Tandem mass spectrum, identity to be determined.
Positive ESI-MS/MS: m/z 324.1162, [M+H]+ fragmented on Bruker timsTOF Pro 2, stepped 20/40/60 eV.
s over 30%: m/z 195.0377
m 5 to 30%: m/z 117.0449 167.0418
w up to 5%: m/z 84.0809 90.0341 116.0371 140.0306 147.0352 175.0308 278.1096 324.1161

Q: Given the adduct [M+H]+, what is the neutral mass? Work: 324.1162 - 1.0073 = 323.1089 Da.
55 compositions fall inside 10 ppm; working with C15H15F2N3O3 (+2.4 ppm; RDBE 9).
Interpretation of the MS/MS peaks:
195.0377 C9H5F2N2O+, loss of C6H11NO2
175.0308 C9H4FN2O+, loss of C6H12FNO2
167.0418 C8H5F2N2+, loss of C7H11NO3
117.0449 C7H5N2+, loss of C8H11F2NO3
84.0809 C5H10N+, loss of C10H6F2N2O3; tetrahydropyridinium (piperidine type)
Parts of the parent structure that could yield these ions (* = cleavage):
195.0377 *C(=O)c1ccc2[nH]c(C(F)F)nc2c1
167.0418 *c1ccc2[nH]c(C(F)F)nc2c1
117.0449 *c1ccc2[nH]c(*)nc2c1
84.0809 *C1CCCCN1*
Output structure O=C(O)C1CCCCN1C(=O)c1ccc2[nH]c(C(F)F)nc2c1, formula C15H15F2N3O3.
